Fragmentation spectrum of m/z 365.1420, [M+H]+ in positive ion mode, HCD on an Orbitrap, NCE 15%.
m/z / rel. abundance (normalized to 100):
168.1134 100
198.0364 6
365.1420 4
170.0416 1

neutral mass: 364.1347
precursor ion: C17H19F2N4O3+
fragments: 198.0364 C9H6F2NO2+; 168.1134 C8H14N3O+
formula: C17H18F2N4O3
rdbe: 10
smiles: Cc1noc(C2CCCN(C(=O)CNC(=O)c3ccc(F)c(F)c3)C2)n1
